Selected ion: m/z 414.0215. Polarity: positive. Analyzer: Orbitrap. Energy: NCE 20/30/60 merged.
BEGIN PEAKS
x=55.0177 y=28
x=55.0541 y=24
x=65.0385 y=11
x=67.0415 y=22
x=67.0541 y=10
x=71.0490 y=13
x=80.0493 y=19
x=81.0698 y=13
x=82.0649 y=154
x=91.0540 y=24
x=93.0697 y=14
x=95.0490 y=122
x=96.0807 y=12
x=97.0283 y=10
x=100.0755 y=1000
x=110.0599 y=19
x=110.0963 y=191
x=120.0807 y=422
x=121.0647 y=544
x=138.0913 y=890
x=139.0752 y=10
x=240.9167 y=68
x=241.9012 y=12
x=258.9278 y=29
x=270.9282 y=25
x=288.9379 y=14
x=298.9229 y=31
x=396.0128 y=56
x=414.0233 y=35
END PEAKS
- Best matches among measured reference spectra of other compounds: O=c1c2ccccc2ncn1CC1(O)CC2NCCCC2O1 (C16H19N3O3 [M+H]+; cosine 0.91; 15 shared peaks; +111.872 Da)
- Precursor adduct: [M+H]+
- Identify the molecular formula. C16H17BrClN3O3
- What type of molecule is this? Benzodiazines
- Which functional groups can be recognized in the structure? ketone, alcohol, secondary amine, benzene ring, piperidine, pyrimidine, aryl chloride
- Any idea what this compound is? Halofuginone
- Give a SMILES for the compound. O=C(CC1NCCCC1O)Cn1cnc2cc(Br)c(Cl)cc2c1=O
- Which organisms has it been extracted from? Hydrangea febrifuga
